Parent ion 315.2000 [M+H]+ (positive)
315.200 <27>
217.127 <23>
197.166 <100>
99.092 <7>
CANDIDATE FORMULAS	C10H22N10O2 (0.0 ppm), C15H24F2N4O (+2.9 ppm), C15H27FN4S (-4.2 ppm), C9H27ClN8O2 (-5.8 ppm), C12H28F2N4OS (-7.8 ppm); 16 CHNOPSFCl formulas within 10 ppm
FORMULA	C15H24F2N4O
SMILES	CCC(C)CC(=O)N1CCN(Cc2nccn2C(F)F)CC1
INSTRUMENT	Bruker timsTOF Pro 2
COLLISION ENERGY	20 eV
CCS	174.5
